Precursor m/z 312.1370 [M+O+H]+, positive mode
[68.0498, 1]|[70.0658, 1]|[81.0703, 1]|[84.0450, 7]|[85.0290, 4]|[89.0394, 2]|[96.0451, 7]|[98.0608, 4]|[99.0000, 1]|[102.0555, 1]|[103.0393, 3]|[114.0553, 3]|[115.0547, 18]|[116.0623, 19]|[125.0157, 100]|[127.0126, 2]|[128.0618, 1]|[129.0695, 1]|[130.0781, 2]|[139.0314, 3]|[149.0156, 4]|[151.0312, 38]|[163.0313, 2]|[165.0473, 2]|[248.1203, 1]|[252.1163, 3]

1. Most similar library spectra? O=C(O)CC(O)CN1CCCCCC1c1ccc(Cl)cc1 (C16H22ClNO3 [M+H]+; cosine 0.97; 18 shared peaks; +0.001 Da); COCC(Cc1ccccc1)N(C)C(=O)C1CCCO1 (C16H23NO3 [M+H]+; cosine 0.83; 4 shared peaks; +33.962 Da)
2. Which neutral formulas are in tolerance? C14H21N3O2S (-2.2 ppm), C12H20F3N3S (+6.1 ppm), C9H18F5N3O2 (+9.8 ppm); 25 CHNOPSFCl formulas within 10 ppm
3. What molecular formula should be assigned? C14H21N3O2S
4. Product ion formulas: 151.0312 C7H7N2S+; 149.0156 C7H5N2S+; 125.0157 C5H5N2S+; 96.0451 C5H6NO+; 84.0450 C4H6NO+
5. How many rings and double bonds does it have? 6
6. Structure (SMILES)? CC(C)N(CCc1nccs1)C(=O)CN1CCCC1=O
7. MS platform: Bruker timsTOF Pro 2
8. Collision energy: 40 eV
9. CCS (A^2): 172.2
